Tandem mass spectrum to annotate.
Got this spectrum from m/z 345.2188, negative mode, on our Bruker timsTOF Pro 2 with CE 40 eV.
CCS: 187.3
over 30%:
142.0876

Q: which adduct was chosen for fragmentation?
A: [M-H]-
Q: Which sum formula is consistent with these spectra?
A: C20H30N2O3
Q: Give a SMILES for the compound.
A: CC(C)C(CNC(=O)N1CCC(C(=O)O)C(C)C1)Cc1ccccc1
